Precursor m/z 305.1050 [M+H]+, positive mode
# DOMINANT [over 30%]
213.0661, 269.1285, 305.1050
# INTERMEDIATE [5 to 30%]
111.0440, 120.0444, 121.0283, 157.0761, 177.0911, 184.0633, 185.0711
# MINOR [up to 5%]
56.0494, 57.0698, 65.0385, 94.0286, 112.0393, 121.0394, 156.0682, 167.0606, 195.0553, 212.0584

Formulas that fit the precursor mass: C16H17ClN2O2 (-0.4 ppm), C11H14F2N4O4 (-1.9 ppm), C11H20ClF3N2S (-3.5 ppm), C10H21FO7S (-4.9 ppm); 24 CHNOPSFCl formulas within 5 ppm
Based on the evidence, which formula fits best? C16H17ClN2O2
State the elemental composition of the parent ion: C16H18ClN2O2+
Losses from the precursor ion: ClH (hydrogen chloride) to 269.1285
Compute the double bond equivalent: 9
Inferred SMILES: CCCCOc1cccc(C(=O)Nc2cccnc2Cl)c1
Common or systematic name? 3-butoxy-N-(2-chloropyridin-3-yl)benzamide
Which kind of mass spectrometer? Orbitrap ID-X
CE: NCE 20/30/60 merged
